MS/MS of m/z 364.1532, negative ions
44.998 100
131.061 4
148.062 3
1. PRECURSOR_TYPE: [M+HCOO]-
2. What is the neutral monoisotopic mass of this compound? 319.1545
3. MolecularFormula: C17H17N7
4. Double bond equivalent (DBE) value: 13
5. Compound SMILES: C1(n2c(C)nc3ccccc32)CN(c2cc(C)nc3ncnn23)C1
6. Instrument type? Orbitrap ID-X
7. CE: NCE 60
